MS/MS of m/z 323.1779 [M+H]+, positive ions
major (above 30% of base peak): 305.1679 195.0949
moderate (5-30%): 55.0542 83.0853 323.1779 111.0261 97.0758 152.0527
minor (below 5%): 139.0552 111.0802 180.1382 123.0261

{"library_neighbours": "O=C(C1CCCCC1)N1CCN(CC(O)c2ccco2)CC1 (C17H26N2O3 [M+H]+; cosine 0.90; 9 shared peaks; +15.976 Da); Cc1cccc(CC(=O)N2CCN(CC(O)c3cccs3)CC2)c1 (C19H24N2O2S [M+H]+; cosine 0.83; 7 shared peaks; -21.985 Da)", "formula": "C17H26N2O2S", "fragments": "305.1679 C17H25N2OS+, 195.0949 C10H15N2S+, 111.0261 C6H7S+, 83.0853 C6H11+, 55.0542 C4H7+", "smiles": "O=C(CC1CCCC1)N1CCN(CC(O)c2cccs2)CC1", "instrument": "Orbitrap ID-X", "collision_energy": "NCE 20/30/60 merged"}
